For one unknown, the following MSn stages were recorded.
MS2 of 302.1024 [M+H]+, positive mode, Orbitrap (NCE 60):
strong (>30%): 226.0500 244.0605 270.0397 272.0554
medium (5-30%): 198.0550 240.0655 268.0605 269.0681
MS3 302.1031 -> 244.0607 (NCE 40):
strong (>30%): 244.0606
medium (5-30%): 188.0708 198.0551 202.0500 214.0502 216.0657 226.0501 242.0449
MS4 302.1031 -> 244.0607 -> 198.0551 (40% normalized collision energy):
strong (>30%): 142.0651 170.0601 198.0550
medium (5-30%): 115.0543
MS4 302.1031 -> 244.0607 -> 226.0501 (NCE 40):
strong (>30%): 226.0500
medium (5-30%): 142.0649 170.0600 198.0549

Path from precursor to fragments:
C16H16NO5+ -(C3H6O)-> C13H10NO4+ -(CH2O2)-> C12H8NO2+
C16H16NO5+ -(C3H6O)-> C13H10NO4+ -(H2O)-> C13H8NO3+
Formula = C16H15NO5
Np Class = Alkaloids / Anthranilic acid alkaloids / Acridone alkaloids
Smiles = O(C)c1c(OC)cc2c(c1O)c(=O)c1cccc(O)c1n2C
Name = 1,5-dihydroxy-2,3-dimethoxy-10-methyl-9-acridone
